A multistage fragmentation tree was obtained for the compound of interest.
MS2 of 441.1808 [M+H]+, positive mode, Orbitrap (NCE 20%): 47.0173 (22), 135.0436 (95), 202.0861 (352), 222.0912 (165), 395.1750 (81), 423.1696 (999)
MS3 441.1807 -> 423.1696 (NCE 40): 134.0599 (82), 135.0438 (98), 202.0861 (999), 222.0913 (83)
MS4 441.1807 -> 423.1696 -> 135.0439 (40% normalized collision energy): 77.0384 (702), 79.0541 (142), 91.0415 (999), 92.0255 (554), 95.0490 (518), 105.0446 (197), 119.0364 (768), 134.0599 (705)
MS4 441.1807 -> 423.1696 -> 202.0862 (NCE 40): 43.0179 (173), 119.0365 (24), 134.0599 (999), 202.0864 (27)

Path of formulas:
C27H25N2O4+ -(H2O)-> C27H23N2O3+ -(C19H16N2O)-> C8H7O2+
C27H25N2O4+ -(H2O)-> C27H23N2O3+ -(C15H11NO)-> C12H12NO2+
1. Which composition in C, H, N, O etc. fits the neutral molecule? C27H24N2O4
2. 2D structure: c1cc(-c2nc(CN3C(=O)C(O)(c4ccc(C)cc4)c4ccccc43)c(C)o2)ccc1OC
